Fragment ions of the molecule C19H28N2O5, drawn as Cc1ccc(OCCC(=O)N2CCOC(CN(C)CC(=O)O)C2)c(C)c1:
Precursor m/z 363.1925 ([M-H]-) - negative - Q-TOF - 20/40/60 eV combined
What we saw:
strong [over 30%] | 121.065 [C8H9O-], 241.119 [C11H17N2O4-]
medium [5 to 30%] | 114.055 [C5H8NO2-], 363.191 [C19H27N2O5-]
weak [up to 5%] | 112.039 [C5H6NO2-]
Collision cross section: 211.7
